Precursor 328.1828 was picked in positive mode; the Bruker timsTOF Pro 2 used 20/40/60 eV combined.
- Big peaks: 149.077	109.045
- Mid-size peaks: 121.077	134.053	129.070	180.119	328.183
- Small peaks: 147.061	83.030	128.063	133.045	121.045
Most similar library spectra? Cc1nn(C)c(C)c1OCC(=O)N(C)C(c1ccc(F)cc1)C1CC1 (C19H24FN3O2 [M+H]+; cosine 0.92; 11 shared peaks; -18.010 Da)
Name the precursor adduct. [M+H]+
What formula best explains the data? C19H22FN3O
What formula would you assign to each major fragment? 180.119 C11H15FN+, 149.077 C10H10F+, 147.061 C10H8F+, 134.053 C9H7F+, 109.045 C7H6F+
Structure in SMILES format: CN(C(=O)C1CCCc2[nH]ncc21)C(c1ccc(F)cc1)C1CC1
